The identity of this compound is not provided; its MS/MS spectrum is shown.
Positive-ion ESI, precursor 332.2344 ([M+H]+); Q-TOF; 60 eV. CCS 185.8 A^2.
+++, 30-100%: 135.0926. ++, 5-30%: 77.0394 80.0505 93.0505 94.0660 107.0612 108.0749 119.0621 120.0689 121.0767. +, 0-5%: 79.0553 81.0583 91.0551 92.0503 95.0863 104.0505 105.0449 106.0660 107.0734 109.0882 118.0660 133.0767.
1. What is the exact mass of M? 331.2260
2. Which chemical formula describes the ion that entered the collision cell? C19H30N3O2+
3. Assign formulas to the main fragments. 135.0926 C8H11N2+; 121.0767 C7H9N2+; 94.0660 C6H8N+
4. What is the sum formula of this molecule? C19H29N3O2
5. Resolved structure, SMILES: COCCN(CC1CC=CCC1)C(=O)C1CCCc2nn(C)cc21
